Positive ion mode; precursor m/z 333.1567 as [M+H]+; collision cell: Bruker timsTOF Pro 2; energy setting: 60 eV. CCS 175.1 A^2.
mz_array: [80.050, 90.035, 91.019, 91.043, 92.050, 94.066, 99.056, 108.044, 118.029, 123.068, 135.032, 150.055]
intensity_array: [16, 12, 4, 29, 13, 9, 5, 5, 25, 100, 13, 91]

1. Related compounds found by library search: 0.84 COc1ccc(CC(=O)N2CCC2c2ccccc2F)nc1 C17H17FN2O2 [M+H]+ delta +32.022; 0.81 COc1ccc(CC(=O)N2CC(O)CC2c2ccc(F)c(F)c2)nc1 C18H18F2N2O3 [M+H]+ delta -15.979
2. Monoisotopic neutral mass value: 332.1485
3. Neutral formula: C16H20N4O4
4. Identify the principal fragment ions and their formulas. 150.055 C8H8NO2+, 118.029 C7H4NO+, 92.050 C6H6N+, 91.043 C6H5N+, 80.050 C5H6N+
5. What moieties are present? amide, methoxy, pyridine, pyrazole
6. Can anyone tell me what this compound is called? 2-(2-methoxypyridin-4-yl)-N-[(3S,4S)-4-[(1-methyl-1H-pyrazol-4-yl)oxy]oxolan-3-yl]acetamide
7. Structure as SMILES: C1(NC(=O)Cc2ccnc(OC)c2)COCC1Oc1cnn(C)c1
